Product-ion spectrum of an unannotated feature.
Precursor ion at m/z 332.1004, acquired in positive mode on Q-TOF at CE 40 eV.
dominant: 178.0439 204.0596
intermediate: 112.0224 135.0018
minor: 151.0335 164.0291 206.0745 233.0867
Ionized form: [M+H]+
What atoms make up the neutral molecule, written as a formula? C15H17N5S2
Top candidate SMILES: c1nc(N2CCN(CCc3cncs3)CC2)c2ccsc2n1
Substance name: 1-[2-(1,3-thiazol-5-yl)ethyl]-4-{thieno[2,3-d]pyrimidin-4-yl}piperazine
